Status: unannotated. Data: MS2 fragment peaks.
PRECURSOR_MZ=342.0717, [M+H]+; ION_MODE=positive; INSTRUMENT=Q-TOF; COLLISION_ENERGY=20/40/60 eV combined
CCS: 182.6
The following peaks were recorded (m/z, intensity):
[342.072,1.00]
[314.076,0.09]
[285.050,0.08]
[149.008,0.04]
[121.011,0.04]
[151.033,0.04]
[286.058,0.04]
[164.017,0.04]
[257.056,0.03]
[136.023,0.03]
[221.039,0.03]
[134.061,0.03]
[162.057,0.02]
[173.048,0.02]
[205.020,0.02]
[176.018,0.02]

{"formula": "C17H12FN3O2S", "smiles": "O=C1COc2ccc(-c3csc(Nc4ccc(F)cc4)n3)cc2N1"}
